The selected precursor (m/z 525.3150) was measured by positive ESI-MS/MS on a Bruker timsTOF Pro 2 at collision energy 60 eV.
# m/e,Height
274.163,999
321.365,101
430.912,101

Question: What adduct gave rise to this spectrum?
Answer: [2M+Na]+
Question: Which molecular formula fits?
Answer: C13H21N3O2
